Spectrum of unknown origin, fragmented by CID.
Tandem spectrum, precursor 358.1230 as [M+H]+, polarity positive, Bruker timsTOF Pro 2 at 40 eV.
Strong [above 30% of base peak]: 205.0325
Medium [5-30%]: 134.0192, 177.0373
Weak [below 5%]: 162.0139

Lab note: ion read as [M+H]+, so M = 358.1230 - 1.0073 = 357.1157 Da.
Of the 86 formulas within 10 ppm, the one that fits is C18H19N3O3S (+2.8 ppm, RDBE 11).
Proposed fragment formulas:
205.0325 C11H9O2S+, loss of C7H11N3O
177.0373 C10H9OS+, loss of C8H11N3O2
134.0192 C8H6S+, loss of C10H14N3O3
Fragment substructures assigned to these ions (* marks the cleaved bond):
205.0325 *C(=O)c1sc2ccc(OC)cc2c1C
177.0373 *c1sc2ccc(OC)cc2c1C
The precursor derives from 1-(5-methoxy-3-methyl-1-benzothiophene-2-carbonyl)-2-(1,2,4-oxadiazol-3-yl)piperidine (C18H19N3O3S), SMILES COc1ccc2sc(C(=O)N3CCCCC3c3ncon3)c(C)c2c1.
